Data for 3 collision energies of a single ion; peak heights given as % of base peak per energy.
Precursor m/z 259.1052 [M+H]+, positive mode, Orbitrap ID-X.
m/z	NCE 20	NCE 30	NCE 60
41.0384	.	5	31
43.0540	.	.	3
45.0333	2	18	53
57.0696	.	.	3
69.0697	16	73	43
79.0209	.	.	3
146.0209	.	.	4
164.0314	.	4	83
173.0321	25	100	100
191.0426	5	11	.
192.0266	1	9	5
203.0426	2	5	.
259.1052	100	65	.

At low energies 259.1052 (C12H14F3N2O+) dominates the spectrum; 173.0321 (C7H4F3N2+) does so at high energies.
- Formula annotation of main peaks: 191.0426 C7H6F3N2O+, 173.0321 C7H4F3N2+, 69.0697 C5H9+, 45.0333 C2H5O+, 41.0384 C3H5+
- Anyone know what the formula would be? C12H13F3N2O
- Any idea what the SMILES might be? CC(C)C1COC(c2ccc(C(F)(F)F)cn2)=N1
